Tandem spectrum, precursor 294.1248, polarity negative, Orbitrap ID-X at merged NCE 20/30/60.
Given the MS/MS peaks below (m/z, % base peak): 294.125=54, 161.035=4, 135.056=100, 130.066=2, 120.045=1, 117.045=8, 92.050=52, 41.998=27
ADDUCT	[M-H]-
FORMULA	C17H17N3O2
GROUPS	amide; urea; benzene ring
SMILES	NC(=O)c1ccc(NC(=O)N2CCc3ccccc3C2)cc1
